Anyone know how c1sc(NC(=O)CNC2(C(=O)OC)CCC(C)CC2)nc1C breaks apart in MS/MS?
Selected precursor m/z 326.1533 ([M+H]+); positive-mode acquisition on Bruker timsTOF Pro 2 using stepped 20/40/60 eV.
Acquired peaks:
MAJOR (over 30%): 95.086,115.033,124.113,152.108,156.139,266.133,326.154 | MODERATE (5 to 30%): 117.029,124.076,152.071,155.028,184.134,283.144 | MINOR (up to 5%): 67.055,73.011,88.022,93.070,127.033,172.054
